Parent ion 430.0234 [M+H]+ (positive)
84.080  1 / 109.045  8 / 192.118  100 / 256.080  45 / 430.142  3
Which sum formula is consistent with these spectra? C16H17BrFN3O3S. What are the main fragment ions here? 109.045 C7H6F+. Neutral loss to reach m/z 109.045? C9H12BrN3O3S. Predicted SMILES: O=S(=O)(Cc1ccc(F)cc1)N1CCCC(Oc2ncc(Br)cn2)C1. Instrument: Orbitrap ID-X. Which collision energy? NCE 15%.
